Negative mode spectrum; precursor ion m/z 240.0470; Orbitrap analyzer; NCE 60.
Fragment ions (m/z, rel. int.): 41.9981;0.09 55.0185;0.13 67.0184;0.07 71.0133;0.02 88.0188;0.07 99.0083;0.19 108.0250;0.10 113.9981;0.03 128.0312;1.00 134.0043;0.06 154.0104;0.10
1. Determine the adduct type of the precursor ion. [M-H]-
2. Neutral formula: C11H9F2NO3
3. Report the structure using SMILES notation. O=C(O)C1CC(=O)N(c2cc(F)cc(F)c2)C1
